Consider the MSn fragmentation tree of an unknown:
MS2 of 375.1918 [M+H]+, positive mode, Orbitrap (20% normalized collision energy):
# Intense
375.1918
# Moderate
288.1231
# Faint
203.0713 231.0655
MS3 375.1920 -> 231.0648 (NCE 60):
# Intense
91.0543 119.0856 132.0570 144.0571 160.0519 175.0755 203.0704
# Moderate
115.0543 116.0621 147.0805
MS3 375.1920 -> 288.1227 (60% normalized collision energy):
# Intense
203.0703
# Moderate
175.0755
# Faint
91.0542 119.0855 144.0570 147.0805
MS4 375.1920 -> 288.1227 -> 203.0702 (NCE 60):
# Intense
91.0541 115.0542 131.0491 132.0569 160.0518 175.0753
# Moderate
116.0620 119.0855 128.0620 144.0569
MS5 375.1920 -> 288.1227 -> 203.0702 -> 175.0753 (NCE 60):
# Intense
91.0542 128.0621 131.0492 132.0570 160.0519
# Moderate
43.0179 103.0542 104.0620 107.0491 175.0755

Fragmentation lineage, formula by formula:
C20H27N2O5+ -(C7H16N2O)-> C13H11O4+
C20H27N2O5+ -(C4H9NO)-> C16H18NO4+ -(C4H7NO)-> C12H11O3+ -(CO)-> C11H11O2+
Which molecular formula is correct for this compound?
C20H26N2O5
Q: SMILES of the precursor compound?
Cc1c(CC(=O)NCCCN2CCOCC2)c(=O)oc2c(C)c(O)ccc12
